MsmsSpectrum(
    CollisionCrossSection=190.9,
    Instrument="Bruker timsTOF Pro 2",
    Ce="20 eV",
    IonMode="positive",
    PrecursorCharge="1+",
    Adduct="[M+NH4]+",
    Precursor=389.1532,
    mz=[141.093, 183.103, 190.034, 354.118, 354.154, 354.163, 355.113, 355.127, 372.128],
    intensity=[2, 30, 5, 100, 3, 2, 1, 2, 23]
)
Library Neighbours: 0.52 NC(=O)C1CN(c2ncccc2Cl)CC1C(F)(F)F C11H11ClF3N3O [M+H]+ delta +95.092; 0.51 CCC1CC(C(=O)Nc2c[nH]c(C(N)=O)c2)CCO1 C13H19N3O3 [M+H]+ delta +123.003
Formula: C17H22FNO5S
Neutral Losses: H3N (ammonia from the adduct) to 372.128
Rdbe: 7
Name: 2-(1-{[(2-fluoro-5-methanesulfonylphenyl)carbamoyl]methyl}cyclohexyl)acetic acid
Smiles: CS(=O)(=O)c1ccc(F)c(NC(=O)CC2(CC(=O)O)CCCCC2)c1
